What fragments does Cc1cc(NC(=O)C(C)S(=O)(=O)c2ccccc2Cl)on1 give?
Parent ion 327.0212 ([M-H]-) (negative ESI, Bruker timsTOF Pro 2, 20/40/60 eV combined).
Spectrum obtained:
63.962 3
126.012 8
139.032 11
174.963 5
202.994 100
207.033 71
227.083 2
250.018 4
291.044 25
327.020 7
